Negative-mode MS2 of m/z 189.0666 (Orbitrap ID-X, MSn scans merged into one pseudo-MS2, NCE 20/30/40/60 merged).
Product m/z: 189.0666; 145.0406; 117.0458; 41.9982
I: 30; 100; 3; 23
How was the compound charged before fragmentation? [M-H]-
Formula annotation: C10H10N2O2
Which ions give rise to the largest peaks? 145.0406 C8H5N2O-, 117.0458 C7H5N2-, 41.9982 CNO-
Are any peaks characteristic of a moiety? 41.9982 = cyanate
What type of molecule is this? Organoheterocyclic compounds > Diazanaphthalenes > Benzodiazines
Predicted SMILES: CC(O)c1nc(=O)c2ccccc2[nH]1
State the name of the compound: Chrysogine
Occurs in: Penicillium chrysogenum, Gibberella pulicaris and others
